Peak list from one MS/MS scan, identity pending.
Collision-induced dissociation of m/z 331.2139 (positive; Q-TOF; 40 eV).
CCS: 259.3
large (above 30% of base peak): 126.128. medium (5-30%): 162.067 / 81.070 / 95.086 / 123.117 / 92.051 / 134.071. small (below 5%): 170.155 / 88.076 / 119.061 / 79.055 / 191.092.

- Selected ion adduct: [M+H]+
- Interpret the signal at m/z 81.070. C6H9+
- Which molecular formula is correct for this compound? C18H26N4O2
- Rings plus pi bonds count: 8
- Which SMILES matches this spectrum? Cc1ccnc(-c2noc(CNC(CCO)C3CCCCC3)n2)c1
